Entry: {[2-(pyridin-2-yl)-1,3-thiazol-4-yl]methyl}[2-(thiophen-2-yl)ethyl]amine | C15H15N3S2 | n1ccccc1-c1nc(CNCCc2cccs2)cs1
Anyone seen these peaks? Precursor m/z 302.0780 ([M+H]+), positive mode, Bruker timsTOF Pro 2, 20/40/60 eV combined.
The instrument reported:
  MZ=70.995 ab=15
  MZ=78.034 ab=2 label=C5H4N+
  MZ=105.046 ab=17
  MZ=111.027 ab=2 label=C6H7S+
  MZ=175.034 ab=100 label=C9H7N2S+
  MZ=177.031 ab=6
  MZ=192.059 ab=2 label=C9H10N3S+
  MZ=204.060 ab=20 label=C10H10N3S+
  MZ=273.052 ab=3
  MZ=285.051 ab=3 label=C15H13N2S2+
  MZ=302.078 ab=4 label=C15H16N3S2+
